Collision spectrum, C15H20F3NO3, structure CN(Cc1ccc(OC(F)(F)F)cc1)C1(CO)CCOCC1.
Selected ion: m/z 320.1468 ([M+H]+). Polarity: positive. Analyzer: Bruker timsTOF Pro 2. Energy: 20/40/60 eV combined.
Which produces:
30-100%:
175.037 [C8H6F3O+]; 206.079 [C9H11F3NO+]
5-30%:
97.065 [C6H9O+]; 109.045; 320.147 [C15H21F3NO3+]
0-5%:
68.995 [CF3+]; 115.076 [C6H11O2+]
